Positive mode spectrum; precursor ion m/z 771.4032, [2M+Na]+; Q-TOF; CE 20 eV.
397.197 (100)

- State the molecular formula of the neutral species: C18H26N6O3
